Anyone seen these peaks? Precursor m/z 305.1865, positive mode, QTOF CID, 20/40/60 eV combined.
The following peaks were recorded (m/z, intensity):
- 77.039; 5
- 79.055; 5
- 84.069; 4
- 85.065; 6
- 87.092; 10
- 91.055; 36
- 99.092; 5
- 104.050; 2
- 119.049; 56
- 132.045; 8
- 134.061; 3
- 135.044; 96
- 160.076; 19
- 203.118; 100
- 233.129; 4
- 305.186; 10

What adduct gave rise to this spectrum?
[M+H]+
What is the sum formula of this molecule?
C17H24N2O3
Structure, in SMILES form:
O=C(c1ccccc1COC1CCOCC1)N1CCNCC1
